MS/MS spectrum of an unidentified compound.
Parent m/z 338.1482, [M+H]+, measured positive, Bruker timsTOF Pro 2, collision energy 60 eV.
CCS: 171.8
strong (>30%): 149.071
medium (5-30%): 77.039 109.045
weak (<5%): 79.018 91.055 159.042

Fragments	149.071 C8H9N2O+
Formula	C17H18F3N3O
Smiles	CN(C(=O)c1cc2n(n1)CCCC2)C(c1ccccc1)C(F)(F)F
Name	N-methyl-N-(2,2,2-trifluoro-1-phenylethyl)-4H,5H,6H,7H-pyrazolo[1,5-a]pyridine-2-carboxamide
